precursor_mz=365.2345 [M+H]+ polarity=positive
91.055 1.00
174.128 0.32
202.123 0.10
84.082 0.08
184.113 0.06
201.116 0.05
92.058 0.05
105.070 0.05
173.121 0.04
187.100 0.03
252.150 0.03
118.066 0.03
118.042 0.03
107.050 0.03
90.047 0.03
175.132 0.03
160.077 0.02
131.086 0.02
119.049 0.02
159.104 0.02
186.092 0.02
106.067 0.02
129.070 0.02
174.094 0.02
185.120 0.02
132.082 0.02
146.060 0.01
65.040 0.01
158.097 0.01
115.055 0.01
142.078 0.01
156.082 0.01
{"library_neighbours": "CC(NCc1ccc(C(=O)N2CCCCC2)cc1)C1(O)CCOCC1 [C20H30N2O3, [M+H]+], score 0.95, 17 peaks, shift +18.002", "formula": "C22H28N4O", "rdbe": "11", "smiles": "c12c(ncnc1NCc1ccc(C(=O)N3CCCCC3)cc1)CCCCC2", "instrument": "Bruker timsTOF Pro 2", "collision_energy": "60 eV", "ccs": "205.1"}
